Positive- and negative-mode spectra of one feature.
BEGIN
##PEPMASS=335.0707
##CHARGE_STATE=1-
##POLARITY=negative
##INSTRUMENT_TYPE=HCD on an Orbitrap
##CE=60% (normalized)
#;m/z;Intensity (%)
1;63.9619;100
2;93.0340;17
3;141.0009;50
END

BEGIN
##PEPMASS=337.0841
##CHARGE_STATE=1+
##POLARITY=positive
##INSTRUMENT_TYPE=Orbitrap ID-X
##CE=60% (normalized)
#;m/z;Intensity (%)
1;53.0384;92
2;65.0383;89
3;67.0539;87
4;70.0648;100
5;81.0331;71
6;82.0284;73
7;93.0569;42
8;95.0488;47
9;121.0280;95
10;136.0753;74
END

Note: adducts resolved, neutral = 336.0780 from 335.0707 as [M-H]-; 336.0768 from 337.0841 as [M+H]+.
{"formula": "C15H16N2O5S", "fragments": "from the [M-H]- precursor, 141.0009 C6H5O2S-, 93.0340 C6H5O-, 63.9619 O2S-", "smiles": "Cc1cc(C2CCCN2S(=O)(=O)c2ccccc2C(=O)O)on1"}
